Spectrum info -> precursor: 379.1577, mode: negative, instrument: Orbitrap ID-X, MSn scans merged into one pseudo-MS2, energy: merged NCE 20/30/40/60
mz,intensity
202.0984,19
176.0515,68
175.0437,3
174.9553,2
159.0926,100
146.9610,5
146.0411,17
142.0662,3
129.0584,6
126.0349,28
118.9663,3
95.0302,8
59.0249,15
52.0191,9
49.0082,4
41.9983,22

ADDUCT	[M-H]-
CANDIDATE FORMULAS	C21H21FN4O2 (+0.3 ppm), C17H26F2O7 (+0.8 ppm), C22H25N2O2P (-1.0 ppm), C13H28N6O3S2 (-3.8 ppm), C11H28ClF2N6O2P (-4.8 ppm); 47 CHNOPSFCl formulas within 5 ppm
FORMULA	C21H21FN4O2
PRECURSOR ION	C21H20FN4O2-
DIAGNOSTIC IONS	41.9983 = cyanate
SMILES	O=C(NCCc1c[nH]c2ccccc12)NC1CC(=O)N(c2ccc(F)cc2)C1
